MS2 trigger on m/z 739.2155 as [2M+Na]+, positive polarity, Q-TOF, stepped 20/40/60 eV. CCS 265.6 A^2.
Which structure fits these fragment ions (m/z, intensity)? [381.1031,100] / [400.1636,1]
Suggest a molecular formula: C19H16F2N2O3
